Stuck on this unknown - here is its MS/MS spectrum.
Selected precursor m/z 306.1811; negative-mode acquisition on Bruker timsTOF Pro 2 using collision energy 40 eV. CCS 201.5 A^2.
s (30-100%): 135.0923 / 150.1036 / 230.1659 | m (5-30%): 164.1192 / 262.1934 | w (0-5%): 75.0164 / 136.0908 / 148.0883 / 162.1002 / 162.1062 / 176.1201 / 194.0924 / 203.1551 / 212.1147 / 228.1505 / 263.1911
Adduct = [M-H]-
Formula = C16H25N3O3
Groups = carboxylic acid, methoxy, aniline nitrogen, piperidine, pyrimidine
Smiles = COCC1(C(=O)O)CCCN(c2cc(C(C)(C)C)ncn2)C1
